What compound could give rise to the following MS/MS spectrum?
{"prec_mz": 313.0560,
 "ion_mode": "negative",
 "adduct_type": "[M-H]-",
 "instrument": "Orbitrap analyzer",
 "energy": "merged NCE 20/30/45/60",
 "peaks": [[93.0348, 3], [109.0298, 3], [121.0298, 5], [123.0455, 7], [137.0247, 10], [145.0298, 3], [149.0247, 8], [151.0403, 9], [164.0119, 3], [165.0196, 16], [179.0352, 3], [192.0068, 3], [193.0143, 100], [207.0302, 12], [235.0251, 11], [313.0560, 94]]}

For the [M-H]- case the neutral comes to 313.0560 + 1.0073 = 314.0633 Da.
35 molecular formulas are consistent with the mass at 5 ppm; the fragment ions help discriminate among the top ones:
C13H14O9 -1.6 ppm, 100%
C9H10F4N4O4 -1.7 ppm, 98%
C14H15FO5S +2.7 ppm, 94%
Rather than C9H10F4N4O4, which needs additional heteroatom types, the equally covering C13H14O9 is selected (-1.6 ppm, RDBE 7).
Explained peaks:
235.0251 C11H7O6-, loss of C2H6O3
207.0302 C10H7O5-, loss of C3H6O4
193.0143 C9H5O5-, loss of C4H8O4
165.0196 C8H5O4-, loss of C5H8O5
151.0403 C8H7O3-, loss of C5H6O6
149.0247 C8H5O3-, loss of C5H8O6
137.0247 C7H5O3-, loss of C6H8O6
Rough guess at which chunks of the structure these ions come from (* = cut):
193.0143 *C1OC(=O)c2cc(O)c(O)c(O)c2C1*
Origin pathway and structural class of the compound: Shikimates and Phenylpropanoids; Coumarins; Isocoumarins
The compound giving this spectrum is Norbergenin, C13H14O9, SMILES O=C1OC2C(OC(CO)C(O)C2O)c2c1cc(O)c(O)c2O.
